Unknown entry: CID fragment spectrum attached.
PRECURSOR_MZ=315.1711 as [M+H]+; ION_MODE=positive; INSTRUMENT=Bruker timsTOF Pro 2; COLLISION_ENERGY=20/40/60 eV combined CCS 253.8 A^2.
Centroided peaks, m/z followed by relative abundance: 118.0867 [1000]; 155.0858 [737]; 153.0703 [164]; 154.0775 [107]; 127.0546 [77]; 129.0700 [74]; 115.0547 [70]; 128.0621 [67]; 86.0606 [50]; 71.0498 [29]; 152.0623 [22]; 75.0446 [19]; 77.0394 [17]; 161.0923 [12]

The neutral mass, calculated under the [M+H]+ assumption, is 315.1711 - 1.0073 = 314.1638 Da.
Mass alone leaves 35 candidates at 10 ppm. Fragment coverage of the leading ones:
C9H24FN6O3P +2.1 ppm, 92%
C18H22N2O3 +2.5 ppm, 99%
C8H20F2N8O3 +3.8 ppm, 92%
C9H27N6O2PS -5.0 ppm, 89%
C11H19FN8O2 +7.4 ppm, 96%
Selected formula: C18H22N2O3 (error +2.5 ppm, RDBE 9).
Proposed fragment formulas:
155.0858 C12H11+, loss of C6H12N2O3
154.0775 C12H10+, loss of C6H13N2O3
153.0703 C12H9+, loss of C6H14N2O3
129.0700 C10H9+, loss of C8H14N2O3
128.0621 C10H8+, loss of C8H15N2O3
127.0546 C10H7+, loss of C8H16N2O3
118.0867 C5H12NO2+, loss of C13H11NO
It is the C18H22N2O3 compound drawn as COC1COCC1NC(=O)NC(C)c1cccc2ccccc12.
No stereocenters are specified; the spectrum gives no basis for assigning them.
